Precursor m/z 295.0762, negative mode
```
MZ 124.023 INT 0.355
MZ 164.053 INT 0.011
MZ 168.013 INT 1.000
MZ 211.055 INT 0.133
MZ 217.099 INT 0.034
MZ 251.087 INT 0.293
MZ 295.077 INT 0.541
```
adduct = [M-H]-
formula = C13H16N2O4S
neutral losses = CO2 (carbon dioxide) to 251.087
smiles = O=C(O)CC1CN(C(=O)c2csc(C3CC3)n2)CCO1
instrument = Bruker timsTOF Pro 2
collision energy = 20 eV
ccs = 171.3
